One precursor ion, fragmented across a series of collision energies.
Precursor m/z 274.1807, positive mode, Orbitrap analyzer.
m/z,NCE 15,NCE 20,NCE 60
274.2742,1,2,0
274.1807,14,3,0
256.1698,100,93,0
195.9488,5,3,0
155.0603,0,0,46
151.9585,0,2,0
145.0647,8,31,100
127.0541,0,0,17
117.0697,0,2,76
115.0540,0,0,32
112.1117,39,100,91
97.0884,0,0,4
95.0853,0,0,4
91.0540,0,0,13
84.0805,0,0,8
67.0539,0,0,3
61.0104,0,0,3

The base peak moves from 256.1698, C17H22NO+, at the lowest energy to 145.0647, C10H9O+, at the highest.
- Adduct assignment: [M+H]+
- Formula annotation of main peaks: 256.1698 C17H22NO+, 145.0647 C10H9O+, 127.0541 C10H7+, 117.0697 C9H9+, 115.0540 C9H7+, 112.1117 C7H14N+, 91.0540 C7H7+
- State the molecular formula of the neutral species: C17H23NO2
- Compound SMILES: CC(C)(O)C1CCCN1C(=O)C1CC1c1ccccc1
